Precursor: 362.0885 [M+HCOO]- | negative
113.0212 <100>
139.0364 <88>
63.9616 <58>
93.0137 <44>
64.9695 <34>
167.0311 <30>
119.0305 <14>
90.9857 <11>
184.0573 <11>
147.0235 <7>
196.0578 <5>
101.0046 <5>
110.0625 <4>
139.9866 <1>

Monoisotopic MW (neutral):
317.0897
Which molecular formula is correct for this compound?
C14H17F2NO3S
Deduce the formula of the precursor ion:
C15H18F2NO5S-
Major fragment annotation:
139.0364 C8H5F2-, 113.0212 C6H3F2-, 63.9616 O2S-
Deduced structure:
O=C(CCc1ccc(F)c(F)c1)NCC1CCS(=O)(=O)C1
Identified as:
3-(3,4-difluorophenyl)-N-[(1,1-dioxo-1lambda6-thiolan-3-yl)methyl]propanamide
Instrument:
Bruker timsTOF Pro 2
Which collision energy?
60 eV
CCS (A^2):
179.7
